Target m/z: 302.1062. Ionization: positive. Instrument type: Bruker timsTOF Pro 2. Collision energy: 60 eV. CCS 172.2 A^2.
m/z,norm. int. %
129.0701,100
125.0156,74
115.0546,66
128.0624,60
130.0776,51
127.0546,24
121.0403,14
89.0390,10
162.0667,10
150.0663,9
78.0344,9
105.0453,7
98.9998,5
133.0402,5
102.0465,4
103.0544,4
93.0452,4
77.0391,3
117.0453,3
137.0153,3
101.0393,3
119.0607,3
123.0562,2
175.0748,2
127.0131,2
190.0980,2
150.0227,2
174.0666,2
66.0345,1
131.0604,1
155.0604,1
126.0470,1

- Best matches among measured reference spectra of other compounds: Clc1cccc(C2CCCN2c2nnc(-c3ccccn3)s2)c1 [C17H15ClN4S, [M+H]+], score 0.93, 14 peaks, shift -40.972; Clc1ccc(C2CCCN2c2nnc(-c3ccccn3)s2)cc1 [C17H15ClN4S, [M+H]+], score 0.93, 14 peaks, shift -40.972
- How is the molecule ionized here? [M+H]+
- Elemental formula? C16H16ClN3O
- Fragment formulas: 130.0776 C10H10+; 129.0701 C10H9+; 128.0624 C10H8+; 127.0546 C10H7+; 125.0156 C7H6Cl+; 121.0403 C6H5N2O+; 115.0546 C9H7+; 89.0390 C7H5+
- Which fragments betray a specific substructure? 125.0156 = chlorobenzyl
- Substructure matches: amide, benzene ring, pyridine, pyrrolidine, aryl chloride
- Compound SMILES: NC(=O)c1ccnc(N2CCCC2c2ccc(Cl)cc2)c1
